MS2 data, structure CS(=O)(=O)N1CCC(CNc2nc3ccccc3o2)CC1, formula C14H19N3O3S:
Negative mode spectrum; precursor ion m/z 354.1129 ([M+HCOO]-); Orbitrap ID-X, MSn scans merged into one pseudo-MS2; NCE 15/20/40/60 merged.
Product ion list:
44.998=5%  63.962=3% [O2S-]  78.986=4% [CH3O2S-]  93.997=12% [CH4NO2S-]  132.033=85% [C7H4N2O-]  133.041=100% [C7H5N2O-]  174.059=4% [C7H12NO2S-]  230.130=67% [C13H16N3O-]  308.107=75% [C14H18N3O3S-]
